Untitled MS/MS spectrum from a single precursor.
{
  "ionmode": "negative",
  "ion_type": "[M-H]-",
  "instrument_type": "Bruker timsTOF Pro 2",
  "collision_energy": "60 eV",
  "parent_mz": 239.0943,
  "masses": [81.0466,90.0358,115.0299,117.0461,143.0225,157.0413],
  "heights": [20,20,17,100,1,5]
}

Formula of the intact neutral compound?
C13H12N4O
Present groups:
amide; nitrile; benzene ring; pyrazole
Deduced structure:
Cc1cnn(CC(=O)Nc2ccc(C#N)cc2)c1
